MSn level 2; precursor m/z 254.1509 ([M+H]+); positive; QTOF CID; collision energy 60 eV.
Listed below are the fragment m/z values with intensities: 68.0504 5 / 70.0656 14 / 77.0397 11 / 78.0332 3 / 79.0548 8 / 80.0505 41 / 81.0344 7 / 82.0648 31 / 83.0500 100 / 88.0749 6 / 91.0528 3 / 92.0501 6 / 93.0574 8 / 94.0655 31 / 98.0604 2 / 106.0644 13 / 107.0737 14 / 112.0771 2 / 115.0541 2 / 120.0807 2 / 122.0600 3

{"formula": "C12H19N3O3", "smiles": "CC1CN(C(=O)NCCC#N)CC2(CCOC2)O1", "name": "N-(2-cyanoethyl)-7-methyl-2,6-dioxa-9-azaspiro[4.5]decane-9-carboxamide"}
